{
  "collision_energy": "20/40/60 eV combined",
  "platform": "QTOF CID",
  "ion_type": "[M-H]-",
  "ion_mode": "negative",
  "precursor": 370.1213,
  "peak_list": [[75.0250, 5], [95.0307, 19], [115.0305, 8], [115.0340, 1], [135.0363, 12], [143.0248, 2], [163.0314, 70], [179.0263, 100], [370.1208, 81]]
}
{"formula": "C19H18FN3O4", "smiles": "Fc1ccccc1C(=O)Nc1nonc1-c1ccc(OCC)c(OCC)c1", "name": "N-[4-(3,4-diethoxyphenyl)-1,2,5-oxadiazol-3-yl]-2-fluorobenzamide"}
